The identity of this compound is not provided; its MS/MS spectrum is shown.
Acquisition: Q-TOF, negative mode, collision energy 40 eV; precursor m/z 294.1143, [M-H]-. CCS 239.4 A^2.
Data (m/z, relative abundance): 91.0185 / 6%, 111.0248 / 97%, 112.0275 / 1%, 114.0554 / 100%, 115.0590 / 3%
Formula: C15H18FNO4
Smiles: O=C(O)C1CCCN1C(=O)CCCOc1cccc(F)c1
